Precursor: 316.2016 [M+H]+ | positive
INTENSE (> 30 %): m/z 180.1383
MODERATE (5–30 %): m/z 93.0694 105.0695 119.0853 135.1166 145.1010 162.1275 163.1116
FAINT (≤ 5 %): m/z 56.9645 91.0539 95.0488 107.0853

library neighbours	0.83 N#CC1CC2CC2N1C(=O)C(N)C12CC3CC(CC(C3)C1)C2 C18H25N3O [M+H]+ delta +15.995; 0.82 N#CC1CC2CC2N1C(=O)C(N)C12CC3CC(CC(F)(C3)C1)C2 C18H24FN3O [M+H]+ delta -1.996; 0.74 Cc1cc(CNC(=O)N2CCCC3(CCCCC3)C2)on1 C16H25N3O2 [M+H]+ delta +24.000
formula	C18H25N3O2
fragments	180.1383 C11H18NO+; 163.1116 C11H15O+; 162.1275 C11H16N+; 145.1010 C11H13+; 135.1166 C10H15+; 119.0853 C9H11+; 105.0695 C8H9+; 93.0694 C7H9+
class	Organic acids and derivatives > Carboxylic acids and derivatives > Amino acids, peptides, and analogues
name	Saxagliptin
smiles	N#CC1CC2CC2N1C(=O)C(N)C12CC3CC(CC(O)(C3)C1)C2
instrument	Orbitrap ID-X
collision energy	60% (normalized)
